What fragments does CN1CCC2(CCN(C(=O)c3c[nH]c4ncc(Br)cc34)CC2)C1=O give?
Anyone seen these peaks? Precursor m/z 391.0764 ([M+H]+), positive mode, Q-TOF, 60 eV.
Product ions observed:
96.082 23 [C6H10N+]
118.054 12 [C7H6N2+]
139.088 28 [C7H11N2O+]
144.033 16 [C8H4N2O+]
167.118 77 [C9H15N2O+]
169.134 100 [C9H17N2O+]
194.956 12 [C7H4BrN2+]
222.951 92 [C8H4BrN2O+]
